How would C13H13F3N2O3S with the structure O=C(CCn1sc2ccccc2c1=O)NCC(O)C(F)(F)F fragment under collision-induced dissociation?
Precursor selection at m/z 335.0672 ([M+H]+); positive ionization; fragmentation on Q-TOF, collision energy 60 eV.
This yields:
big peaks	152.0174
mid-size peaks	105.0342 / 109.0113 / 112.0375 / 130.0480 / 134.0067 / 135.9981 / 137.0055 / 164.0172
small peaks	90.0346 / 108.0034 / 113.0211
